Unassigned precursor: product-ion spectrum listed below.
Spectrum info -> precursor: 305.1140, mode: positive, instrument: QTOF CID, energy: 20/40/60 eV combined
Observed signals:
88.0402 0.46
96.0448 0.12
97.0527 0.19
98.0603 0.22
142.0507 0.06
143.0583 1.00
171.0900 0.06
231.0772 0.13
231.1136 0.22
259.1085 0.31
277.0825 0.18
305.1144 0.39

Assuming [M+H]+, subtracting the adduct gives 305.1140 - 1.0073 = 304.1067 Da for the neutral.
We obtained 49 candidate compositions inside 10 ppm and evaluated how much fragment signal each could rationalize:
C15H16N2O5 +2.6 ppm, 85%
C10H17ClN6O3 +5.5 ppm, 85%
C9H17N6O4P +6.0 ppm, 85%
Rather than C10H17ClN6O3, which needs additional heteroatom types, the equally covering C15H16N2O5 is selected (+2.6 ppm, RDBE 9).
Formulas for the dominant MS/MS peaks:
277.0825 C13H13N2O5+, loss of ethylene (C2H4)
259.1085 C14H15N2O3+, loss of formic acid (or H2O + CO) (CH2O2)
231.1136 C13H15N2O2+, loss of C2H2O3
231.0772 C12H11N2O3+, loss of C3H6O2 (methyl acetate or propionic acid)
142.0507 C6H8NO3+, loss of C9H9NO2
98.0603 C5H8NO+, loss of C10H9NO4
97.0527 C5H7NO+, loss of C10H10NO4
96.0448 C5H6NO+, loss of C10H11NO4
88.0402 C3H6NO2+, loss of C12H11NO3
Fragment-to-structure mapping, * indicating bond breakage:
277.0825 *Oc1cc(C#N)ccc1OC1CCN(CC(=O)O)C1=O
259.1085 *CN1CCC(Oc2ccc(C#N)cc2OCC)C1=O
142.0507 *C1CCN(CC(=O)O)C1=O
98.0603 *CN1CCC(*)C1=O
Compound: CCOc1cc(C#N)ccc1OC1CCN(CC(=O)O)C1=O; Formula: C15H16N2O5
